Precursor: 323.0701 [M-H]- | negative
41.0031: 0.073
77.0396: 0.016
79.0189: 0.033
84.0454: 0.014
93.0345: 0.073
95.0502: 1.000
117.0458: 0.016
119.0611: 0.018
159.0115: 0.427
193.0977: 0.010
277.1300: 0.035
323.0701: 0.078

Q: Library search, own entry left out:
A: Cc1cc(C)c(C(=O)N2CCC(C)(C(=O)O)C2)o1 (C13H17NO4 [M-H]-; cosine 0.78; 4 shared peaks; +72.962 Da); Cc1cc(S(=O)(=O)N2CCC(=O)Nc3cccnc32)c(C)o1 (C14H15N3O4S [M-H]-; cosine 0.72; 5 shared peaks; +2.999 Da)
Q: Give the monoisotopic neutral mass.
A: 324.0780
Q: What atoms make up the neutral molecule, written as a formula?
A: C14H16N2O5S
Q: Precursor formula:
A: C14H15N2O5S-
Q: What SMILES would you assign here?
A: Cc1cc(S(=O)(=O)N(CC(=O)O)Cc2cccnc2)c(C)o1
Q: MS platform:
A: Orbitrap ID-X, MSn scans merged into one pseudo-MS2
Q: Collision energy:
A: merged NCE 15/20/40/60
